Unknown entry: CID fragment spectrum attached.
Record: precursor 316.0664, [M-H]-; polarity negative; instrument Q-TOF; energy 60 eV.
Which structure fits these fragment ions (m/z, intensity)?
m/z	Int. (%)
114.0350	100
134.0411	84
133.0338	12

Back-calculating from [M-H]-, 316.0664 + 1.0073 yields a neutral mass of 317.0737 Da.
Of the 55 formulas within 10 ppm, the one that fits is C16H13ClFN3O (+1.8 ppm, RDBE 11).
Explaining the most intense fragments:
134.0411 C8H5FN-, loss of C8H7ClN2O
133.0338 C8H4FN-, loss of C8H8ClN2O
114.0350 C8H4N-, loss of C8H8ClFN2O
Fragment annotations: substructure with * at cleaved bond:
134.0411 *c1cc2c(F)cccc2[nH]1
133.0338 *c1cc2c(F)cccc2[nH]1
114.0350 *c1cc2c(*)cccc2[nH]1
In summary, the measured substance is CC(NC(=O)c1cc2c(F)cccc2[nH]1)c1ccc(Cl)cn1, of composition C16H13ClFN3O.
